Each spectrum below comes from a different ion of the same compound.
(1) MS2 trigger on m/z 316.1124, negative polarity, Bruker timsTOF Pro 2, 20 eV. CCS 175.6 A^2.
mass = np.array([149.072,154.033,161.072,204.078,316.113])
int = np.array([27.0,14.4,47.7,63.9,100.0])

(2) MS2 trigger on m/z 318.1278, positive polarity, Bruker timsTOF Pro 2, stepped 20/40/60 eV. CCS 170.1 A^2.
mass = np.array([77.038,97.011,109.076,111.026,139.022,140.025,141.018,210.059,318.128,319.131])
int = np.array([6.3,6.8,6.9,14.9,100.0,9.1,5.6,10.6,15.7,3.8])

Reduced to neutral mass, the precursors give 317.1197 from 316.1124 as [M-H]-, 317.1205 from 318.1278 as [M+H]+.
Question: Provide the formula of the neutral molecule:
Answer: C16H19N3O2S
Question: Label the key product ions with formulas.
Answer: from the [M+H]+ precursor, 210.059 C10H12NO2S+; 139.022 C7H7OS+; 111.026 C6H7S+; 109.076 C6H9N2+; 97.011 C5H5S+
Question: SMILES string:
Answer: CCc1ccsc1C(=O)NCCC(=O)NCc1ccncc1
